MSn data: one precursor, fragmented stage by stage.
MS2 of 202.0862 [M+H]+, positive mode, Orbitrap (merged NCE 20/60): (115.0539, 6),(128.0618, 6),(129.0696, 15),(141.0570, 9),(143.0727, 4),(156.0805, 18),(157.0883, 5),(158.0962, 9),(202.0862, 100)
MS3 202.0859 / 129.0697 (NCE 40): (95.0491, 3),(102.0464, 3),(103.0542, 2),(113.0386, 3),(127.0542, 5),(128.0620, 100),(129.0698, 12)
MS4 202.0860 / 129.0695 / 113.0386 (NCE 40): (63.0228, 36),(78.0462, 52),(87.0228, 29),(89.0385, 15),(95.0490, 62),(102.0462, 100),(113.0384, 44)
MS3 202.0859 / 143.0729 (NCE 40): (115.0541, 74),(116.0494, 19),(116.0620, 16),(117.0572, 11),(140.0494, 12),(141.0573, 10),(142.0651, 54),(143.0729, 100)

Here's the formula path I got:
C12H12NO2+, minus C2H3O2 gives C10H9N+
formula: C12H11NO2
smiles: Cc1ccc2nc(C)c(C(=O)O)cc2c1
